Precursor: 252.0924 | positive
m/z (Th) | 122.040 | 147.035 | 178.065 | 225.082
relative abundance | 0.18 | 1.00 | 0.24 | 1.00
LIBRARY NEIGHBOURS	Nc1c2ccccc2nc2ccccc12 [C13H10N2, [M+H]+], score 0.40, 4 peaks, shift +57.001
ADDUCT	[M+H-H2O]+
NEUTRAL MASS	269.0964
CANDIDATE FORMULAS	C7H16FN5O3S (-0.4 ppm), C8H20N3O3PS (-2.3 ppm), C15H12FN3O (-2.8 ppm), C11H21Cl2NO2 (+2.8 ppm), C10H15N5O2S (+3.9 ppm); 11 CHNOPSFCl formulas within 5 ppm
FORMULA	C15H12FN3O
PRECURSOR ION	C15H11FN3+
SMILES	NC1N=C(c2ccccc2)c2cccc(F)c2NC1=O
INSTRUMENT	Orbitrap ID-X
COLLISION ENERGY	NCE 60%
